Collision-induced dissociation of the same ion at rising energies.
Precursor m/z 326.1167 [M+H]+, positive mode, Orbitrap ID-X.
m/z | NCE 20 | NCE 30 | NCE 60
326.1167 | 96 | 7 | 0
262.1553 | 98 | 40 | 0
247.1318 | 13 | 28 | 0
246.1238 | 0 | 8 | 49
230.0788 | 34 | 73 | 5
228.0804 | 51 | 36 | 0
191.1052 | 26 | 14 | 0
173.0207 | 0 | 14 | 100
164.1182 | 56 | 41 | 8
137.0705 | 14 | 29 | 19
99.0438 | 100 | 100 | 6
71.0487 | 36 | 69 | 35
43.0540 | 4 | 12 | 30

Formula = C14H19N3O4S
Smiles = Cc1cc2c(cc1NC(=O)C1CCOC1)N(C)S(=O)(=O)N2C
